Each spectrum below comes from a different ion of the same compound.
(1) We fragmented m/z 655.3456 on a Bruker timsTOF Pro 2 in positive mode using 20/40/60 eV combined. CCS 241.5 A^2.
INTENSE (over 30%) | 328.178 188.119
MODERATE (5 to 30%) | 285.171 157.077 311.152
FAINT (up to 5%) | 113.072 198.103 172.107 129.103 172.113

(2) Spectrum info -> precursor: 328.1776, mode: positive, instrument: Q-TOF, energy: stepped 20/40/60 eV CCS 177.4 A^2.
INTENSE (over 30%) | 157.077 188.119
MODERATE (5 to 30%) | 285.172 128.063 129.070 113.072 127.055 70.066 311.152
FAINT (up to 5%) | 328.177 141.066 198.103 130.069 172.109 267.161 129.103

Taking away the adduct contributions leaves 327.1692 from 655.3456 as [2M+H]+, 327.1703 from 328.1776 as [M+H]+.
Question: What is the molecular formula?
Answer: C17H21N5O2
Question: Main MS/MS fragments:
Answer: from the [2M+H]+ precursor, 328.178 C17H22N5O2+, 311.152 C17H19N4O2+, 285.171 C16H21N4O+, 188.119 C11H14N3+, 157.077 C10H9N2+
Question: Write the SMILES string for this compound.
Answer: CN(Cc1cc(-c2ccccc2)[nH]n1)C(=O)C1CCCN1C(N)=O
Question: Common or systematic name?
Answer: (2S)-N2-methyl-N2-[(5-phenyl-1H-pyrazol-3-yl)methyl]pyrrolidine-1,2-dicarboxamide
